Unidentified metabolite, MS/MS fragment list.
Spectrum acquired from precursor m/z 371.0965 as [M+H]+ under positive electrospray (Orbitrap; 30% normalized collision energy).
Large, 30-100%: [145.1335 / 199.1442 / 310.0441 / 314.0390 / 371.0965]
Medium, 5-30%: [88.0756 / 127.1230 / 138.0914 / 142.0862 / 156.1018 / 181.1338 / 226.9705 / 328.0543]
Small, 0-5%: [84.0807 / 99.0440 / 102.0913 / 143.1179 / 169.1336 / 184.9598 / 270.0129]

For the [M+H]+ case the neutral comes to 371.0965 - 1.0073 = 370.0892 Da.
Elemental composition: C16H23BrN2O3, +0.1 ppm, RDBE 6.
Which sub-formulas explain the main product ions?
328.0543 C14H19BrNO3+, loss of C2H5N
314.0390 C13H17BrNO3+, loss of C3H7N
310.0441 C14H17BrNO2+, loss of C2H7NO
199.1442 C10H19N2O2+, loss of C6H5BrO
145.1335 C7H17N2O+, loss of C9H7BrO2
142.0862 C7H12NO2+, loss of C9H12BrNO
138.0914 C8H12NO+, loss of C8H12BrNO2
Pieces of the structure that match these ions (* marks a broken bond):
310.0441 *CCN(CC(*)C)C(=O)CCOc1ccccc1Br
199.1442 *CCC(=O)N1CCN(CCO)C(C)C1
145.1335 *N1CCN(CCO)C(C)C1
Correct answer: CC1CN(C(=O)CCOc2ccccc2Br)CCN1CCO with formula C16H23BrN2O3
Similar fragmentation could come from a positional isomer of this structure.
